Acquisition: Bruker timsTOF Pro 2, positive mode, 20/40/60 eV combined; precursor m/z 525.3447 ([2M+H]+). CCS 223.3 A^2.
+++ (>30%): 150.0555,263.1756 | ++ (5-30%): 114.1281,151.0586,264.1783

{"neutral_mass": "262.1681", "formula": "C15H22N2O2", "fragments": "263.1756 C15H23N2O2+; 150.0555 C8H8NO2+; 114.1281 C7H16N+", "name": "3-(azocane-1-carbonyl)-4,6-dimethyl-1,2-dihydropyridin-2-one", "smiles": "Cc1cc(C)c(C(=O)N2CCCCCCC2)c(=O)[nH]1"}
